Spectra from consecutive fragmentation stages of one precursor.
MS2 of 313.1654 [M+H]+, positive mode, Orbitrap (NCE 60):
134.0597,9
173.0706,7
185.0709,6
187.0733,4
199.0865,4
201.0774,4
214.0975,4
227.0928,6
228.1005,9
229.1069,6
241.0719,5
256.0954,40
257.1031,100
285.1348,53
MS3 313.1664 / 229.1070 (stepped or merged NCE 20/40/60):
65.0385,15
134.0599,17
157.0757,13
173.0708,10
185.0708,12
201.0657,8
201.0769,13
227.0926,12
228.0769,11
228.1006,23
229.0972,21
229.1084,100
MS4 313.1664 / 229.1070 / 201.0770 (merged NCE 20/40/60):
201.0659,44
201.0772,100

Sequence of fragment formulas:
C17H21N4O2+, minus C5H8O gives C12H13N4O+, minus C2H4 gives C10H9N4O+
Formula: C17H20N4O2
Smiles: CCOc1ccc(-n2nc3c(OCC)nnc(C)c3c2C)cc1
